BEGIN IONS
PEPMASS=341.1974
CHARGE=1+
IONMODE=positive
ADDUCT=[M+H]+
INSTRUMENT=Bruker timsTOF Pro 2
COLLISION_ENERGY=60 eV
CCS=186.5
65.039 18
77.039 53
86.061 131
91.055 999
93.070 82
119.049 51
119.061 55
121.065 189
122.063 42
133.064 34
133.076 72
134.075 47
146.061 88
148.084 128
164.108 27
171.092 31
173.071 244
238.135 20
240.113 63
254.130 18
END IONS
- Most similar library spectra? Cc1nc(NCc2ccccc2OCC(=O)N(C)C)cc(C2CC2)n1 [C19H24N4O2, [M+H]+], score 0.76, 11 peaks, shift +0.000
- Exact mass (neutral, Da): 340.1899
- Formula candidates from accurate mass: C11H26ClFN8O (-0.3 ppm), C19H24N4O2 (+0.6 ppm), C16H25FN4O3 (-2.8 ppm), C9H25FN10OS (-4.8 ppm), C18H29ClN2O2 (-4.8 ppm); 36 CHNOPSFCl formulas within 10 ppm
- Suggest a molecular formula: C19H24N4O2
- Formula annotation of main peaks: 173.071 C10H9N2O+; 121.065 C8H9O+; 91.055 C7H7+
- The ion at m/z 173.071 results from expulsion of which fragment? C9H16N2O
- Molecular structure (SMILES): CN(C)C(=O)COc1ccccc1CNc1ccnc(C2(C)CC2)n1
